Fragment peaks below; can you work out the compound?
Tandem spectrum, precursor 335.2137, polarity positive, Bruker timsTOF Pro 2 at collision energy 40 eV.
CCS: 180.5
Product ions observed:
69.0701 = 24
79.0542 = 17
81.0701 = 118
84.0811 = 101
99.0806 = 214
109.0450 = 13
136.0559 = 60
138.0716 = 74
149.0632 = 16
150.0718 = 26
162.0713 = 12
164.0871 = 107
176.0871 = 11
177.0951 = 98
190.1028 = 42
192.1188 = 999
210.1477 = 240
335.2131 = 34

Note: [M+H]+ assumed; M = 335.2137 - 1.0073 = 334.2064 Da.
22 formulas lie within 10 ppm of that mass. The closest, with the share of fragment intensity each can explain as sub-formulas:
C19H27FN2O2 +2.3 ppm, 88%
C12H24F2N8O +6.9 ppm, 42%
C14H30N4O3S +7.7 ppm, 46%
C19H27FN2O2 is favoured by the fragmentation data (+2.3 ppm; RDBE 7).
Identify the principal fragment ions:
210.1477 C12H20NO2+, loss of C7H8FN
192.1188 C12H15FN+, loss of C7H13NO2
177.0951 C11H12FN+, loss of C8H16NO2
164.0871 C10H11FN+, loss of C9H17NO2
138.0716 C8H9FN+, loss of C11H19NO2
136.0559 C8H7FN+, loss of C11H21NO2
99.0806 C6H11O+, loss of C13H17FN2O
84.0811 C5H10N+, loss of C14H18FNO2; tetrahydropyridinium (piperidine type)
81.0701 C6H9+, loss of C13H19FN2O2
For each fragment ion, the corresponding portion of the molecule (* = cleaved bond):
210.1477 *CCCC(C*)NC(=O)C1(C)CCOCC1
192.1188 *C1CCCN(c2ccc(F)cc2C)C1
177.0951 *c1cc(F)ccc1N1CCCC(*)C1
99.0806 *C1(C)CCOCC1
Compound: N-[1-(4-fluoro-2-methylphenyl)piperidin-3-yl]-4-methyloxane-4-carboxamide. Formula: C19H27FN2O2. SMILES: Cc1cc(F)ccc1N1CCCC(NC(=O)C2(C)CCOCC2)C1.
